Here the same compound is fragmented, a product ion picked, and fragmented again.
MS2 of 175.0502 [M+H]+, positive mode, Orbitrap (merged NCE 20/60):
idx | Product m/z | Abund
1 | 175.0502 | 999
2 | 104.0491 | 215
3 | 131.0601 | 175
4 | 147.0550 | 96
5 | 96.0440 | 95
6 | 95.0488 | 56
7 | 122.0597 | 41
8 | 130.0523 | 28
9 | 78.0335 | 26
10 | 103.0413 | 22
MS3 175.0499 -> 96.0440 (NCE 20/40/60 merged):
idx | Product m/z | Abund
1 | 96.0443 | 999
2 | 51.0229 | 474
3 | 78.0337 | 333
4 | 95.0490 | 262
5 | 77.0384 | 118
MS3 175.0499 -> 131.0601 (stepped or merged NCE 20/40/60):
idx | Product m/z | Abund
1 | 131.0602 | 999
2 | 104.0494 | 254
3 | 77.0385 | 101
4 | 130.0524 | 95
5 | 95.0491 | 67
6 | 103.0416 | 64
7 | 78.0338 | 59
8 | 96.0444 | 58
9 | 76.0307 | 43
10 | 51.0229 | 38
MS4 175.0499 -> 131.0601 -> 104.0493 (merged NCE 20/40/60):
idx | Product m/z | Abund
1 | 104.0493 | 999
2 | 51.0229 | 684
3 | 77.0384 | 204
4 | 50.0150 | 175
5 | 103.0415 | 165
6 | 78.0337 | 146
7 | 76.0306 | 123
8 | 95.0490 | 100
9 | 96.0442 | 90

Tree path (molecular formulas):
C9H7N2O2+ -(CO2)-> C8H7N2+ -(CHN)-> C7H6N+
Which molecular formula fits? C9H6N2O2
Resolved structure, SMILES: O=C(O)c1ccnc2ncccc12
